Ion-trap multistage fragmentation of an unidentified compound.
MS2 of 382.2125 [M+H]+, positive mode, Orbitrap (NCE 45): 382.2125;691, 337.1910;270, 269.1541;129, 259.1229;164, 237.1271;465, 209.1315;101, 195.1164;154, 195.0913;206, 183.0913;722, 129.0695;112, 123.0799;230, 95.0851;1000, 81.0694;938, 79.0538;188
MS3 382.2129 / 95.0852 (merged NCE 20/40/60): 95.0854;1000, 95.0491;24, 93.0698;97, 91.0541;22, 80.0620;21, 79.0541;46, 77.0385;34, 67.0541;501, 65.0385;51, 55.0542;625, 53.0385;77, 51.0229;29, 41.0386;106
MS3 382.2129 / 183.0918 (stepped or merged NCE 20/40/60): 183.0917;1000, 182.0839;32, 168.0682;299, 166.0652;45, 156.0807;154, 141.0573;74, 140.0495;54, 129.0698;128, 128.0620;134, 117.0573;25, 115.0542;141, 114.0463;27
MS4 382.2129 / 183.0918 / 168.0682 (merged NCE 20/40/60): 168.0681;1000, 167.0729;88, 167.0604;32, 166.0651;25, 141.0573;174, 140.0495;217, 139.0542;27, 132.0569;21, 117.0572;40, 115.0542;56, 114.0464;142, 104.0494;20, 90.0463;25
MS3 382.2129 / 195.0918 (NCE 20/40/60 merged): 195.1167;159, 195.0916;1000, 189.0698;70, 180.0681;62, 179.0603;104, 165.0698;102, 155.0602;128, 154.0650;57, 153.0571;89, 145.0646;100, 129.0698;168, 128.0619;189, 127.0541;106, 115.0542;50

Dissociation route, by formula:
C22H28N3O3+, minus C15H17N3O3 gives C7H11+
C22H28N3O3+, minus C10H17NO3 gives C12H11N2+, minus CH3 gives C11H8N2+
C22H28N3O3+, minus C9H17NO3 gives C13H11N2+
Formula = C22H27N3O3
Smiles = COC(=O)CC1CCC(c2ccc(-c3nc(C(N)=O)c(C)nc3C)cc2)CC1
